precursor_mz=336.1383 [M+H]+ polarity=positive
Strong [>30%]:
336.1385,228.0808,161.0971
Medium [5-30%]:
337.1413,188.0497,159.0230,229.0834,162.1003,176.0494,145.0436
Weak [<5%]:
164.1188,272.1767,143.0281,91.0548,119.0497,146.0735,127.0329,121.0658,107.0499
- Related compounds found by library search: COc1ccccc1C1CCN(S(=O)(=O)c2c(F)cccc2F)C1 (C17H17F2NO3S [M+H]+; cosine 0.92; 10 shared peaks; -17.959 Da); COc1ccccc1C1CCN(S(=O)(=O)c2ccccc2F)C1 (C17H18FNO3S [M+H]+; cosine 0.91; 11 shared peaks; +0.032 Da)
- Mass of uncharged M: 335.1304
- Formula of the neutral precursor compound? C16H21N3O3S
- Fragment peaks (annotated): 228.0808 C9H14N3O2S+, 161.0971 C11H13O+
- Degrees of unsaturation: 8
- Anyone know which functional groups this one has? methoxy, sulfonamide, benzene ring, pyrrolidine, imidazole
- Propose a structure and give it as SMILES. COc1ccccc1C1CCCN1S(=O)(=O)c1cn(C)c(C)n1
- MS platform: Bruker timsTOF Pro 2
- CE: 20 eV
- CCS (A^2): 171.2
